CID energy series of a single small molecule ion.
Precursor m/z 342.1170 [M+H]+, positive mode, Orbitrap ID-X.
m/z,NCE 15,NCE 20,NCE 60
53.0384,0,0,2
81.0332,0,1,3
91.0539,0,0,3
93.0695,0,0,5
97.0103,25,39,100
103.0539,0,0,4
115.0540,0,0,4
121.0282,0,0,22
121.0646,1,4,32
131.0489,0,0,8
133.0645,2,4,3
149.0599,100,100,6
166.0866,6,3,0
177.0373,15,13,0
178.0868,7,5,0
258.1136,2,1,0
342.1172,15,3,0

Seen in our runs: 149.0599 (C9H9O2+) tops the low-energy scan, 97.0103 (C5H5S+) tops the high-energy scan.
Formula	C19H19NO3S
Smiles	CCOc1ccccc1C(=O)N(Cc1ccoc1)Cc1cccs1
